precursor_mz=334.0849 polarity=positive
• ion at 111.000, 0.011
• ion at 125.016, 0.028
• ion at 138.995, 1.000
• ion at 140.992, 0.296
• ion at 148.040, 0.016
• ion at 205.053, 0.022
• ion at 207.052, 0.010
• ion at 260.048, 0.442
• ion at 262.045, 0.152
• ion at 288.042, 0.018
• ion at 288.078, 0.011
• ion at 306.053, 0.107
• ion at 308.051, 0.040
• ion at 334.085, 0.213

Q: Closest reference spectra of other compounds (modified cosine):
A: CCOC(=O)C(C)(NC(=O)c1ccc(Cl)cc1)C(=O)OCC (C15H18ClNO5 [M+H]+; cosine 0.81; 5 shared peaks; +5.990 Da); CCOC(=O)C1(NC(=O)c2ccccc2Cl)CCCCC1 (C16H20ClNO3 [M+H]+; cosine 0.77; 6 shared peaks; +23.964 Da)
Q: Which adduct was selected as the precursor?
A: [M+H]+
Q: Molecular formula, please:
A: C17H16ClNO4
Q: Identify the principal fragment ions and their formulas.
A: 306.053 C15H13ClNO4+; 260.048 C14H11ClNO2+; 138.995 C7H4ClO+
Q: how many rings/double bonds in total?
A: 10
Q: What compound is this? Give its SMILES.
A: CCOC(=O)COc1cccc(NC(=O)c2cccc(Cl)c2)c1
Q: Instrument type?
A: Bruker timsTOF Pro 2
Q: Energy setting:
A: 20 eV
Q: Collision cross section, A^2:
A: 179.9
